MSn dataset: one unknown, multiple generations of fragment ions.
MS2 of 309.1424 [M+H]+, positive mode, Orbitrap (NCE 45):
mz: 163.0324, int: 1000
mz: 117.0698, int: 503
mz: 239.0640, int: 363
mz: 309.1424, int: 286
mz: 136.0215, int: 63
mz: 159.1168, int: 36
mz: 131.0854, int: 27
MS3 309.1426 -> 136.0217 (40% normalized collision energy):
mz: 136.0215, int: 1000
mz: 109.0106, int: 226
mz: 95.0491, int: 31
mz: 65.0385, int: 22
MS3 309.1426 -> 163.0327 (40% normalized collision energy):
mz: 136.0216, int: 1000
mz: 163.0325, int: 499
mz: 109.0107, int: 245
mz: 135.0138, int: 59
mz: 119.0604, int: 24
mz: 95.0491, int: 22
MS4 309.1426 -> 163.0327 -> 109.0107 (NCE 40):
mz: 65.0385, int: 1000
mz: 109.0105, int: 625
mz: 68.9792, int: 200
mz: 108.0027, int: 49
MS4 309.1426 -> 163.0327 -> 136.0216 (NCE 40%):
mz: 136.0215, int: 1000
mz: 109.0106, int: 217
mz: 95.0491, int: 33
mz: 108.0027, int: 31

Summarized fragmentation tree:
C19H21N2S+ -(C12H15N)-> C7H6NS+
C19H21N2S+ -(C11H14)-> C8H7N2S+ -(C2H2N2)-> C6H5S+
C19H21N2S+ -(C11H14)-> C8H7N2S+ -(CHN)-> C7H6NS+
Determine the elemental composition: C19H20N2S
Can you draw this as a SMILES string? c1ccccc1C1N=C2Sc3ccccc3N2CC1C(C)C
